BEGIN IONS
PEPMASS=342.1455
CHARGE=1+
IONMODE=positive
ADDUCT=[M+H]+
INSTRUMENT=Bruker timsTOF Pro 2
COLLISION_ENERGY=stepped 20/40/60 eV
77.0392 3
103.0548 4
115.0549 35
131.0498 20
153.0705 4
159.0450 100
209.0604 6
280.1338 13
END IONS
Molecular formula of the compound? C18H19N3O4
Which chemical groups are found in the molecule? amide; methoxy; benzene ring; pyrrolidine
Compound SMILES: COC1CC(c2nc(C)no2)N(C(=O)C2=Cc3ccccc3OC2)C1
Annotated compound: 5-[(2R,4R)-1-(2H-chromene-3-carbonyl)-4-methoxypyrrolidin-2-yl]-3-methyl-1,2,4-oxadiazole
